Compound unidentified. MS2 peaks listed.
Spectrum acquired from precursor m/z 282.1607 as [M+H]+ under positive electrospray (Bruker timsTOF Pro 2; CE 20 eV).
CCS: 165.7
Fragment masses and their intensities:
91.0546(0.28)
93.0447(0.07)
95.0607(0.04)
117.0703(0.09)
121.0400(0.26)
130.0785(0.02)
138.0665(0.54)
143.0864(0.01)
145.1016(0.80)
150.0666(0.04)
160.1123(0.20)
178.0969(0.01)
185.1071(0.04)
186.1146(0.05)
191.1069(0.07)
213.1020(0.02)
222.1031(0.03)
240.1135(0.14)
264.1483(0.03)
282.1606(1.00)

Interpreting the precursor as [M+H]+ gives M = 282.1607 - 1.0073, i.e. 281.1534 Da.
Accurate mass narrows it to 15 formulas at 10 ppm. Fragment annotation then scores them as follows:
C9H21ClFN7 +1.2 ppm, 76%
C14H20FN3O2 -1.9 ppm, 90%
C17H19N3O +2.2 ppm, 100%
C14H23N3OS -9.8 ppm, 90%
Highest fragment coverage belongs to C17H19N3O, which deviates by +2.2 ppm and has RDBE 10.
Consistent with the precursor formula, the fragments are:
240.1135 C14H14N3O+, loss of C3H6
160.1123 C11H14N+, loss of C6H6N2O
145.1016 C11H13+, loss of C6H7N3O
138.0665 C6H8N3O+, loss of C11H12
121.0400 C6H5N2O+, loss of C11H15N
117.0703 C9H9+, loss of C8H11N3O
91.0546 C7H7+, loss of C10H13N3O; benzyl/tropylium
Each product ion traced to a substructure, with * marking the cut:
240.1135 *C(Cc1ccccc1)NC(=O)c1cnc(C)cn1
160.1123 *NC(Cc1ccccc1)C1CC1
145.1016 *C(Cc1ccccc1)C1CC1
138.0665 *NC(=O)c1cnc(C)cn1
What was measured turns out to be Cc1cnc(C(=O)NC(Cc2ccccc2)C2CC2)cn1, i.e. C17H19N3O.
No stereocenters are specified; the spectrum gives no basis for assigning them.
